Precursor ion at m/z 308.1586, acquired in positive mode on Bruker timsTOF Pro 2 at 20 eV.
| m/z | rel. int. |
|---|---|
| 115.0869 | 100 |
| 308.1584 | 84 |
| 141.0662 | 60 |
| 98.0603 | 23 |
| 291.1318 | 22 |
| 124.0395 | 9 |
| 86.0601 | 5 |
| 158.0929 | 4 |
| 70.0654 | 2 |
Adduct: [M+H]+
Formula: C13H20F3N3O2
Smiles: NC(=O)C1CCN(C(=O)NC2CCC(C(F)(F)F)CC2)C1
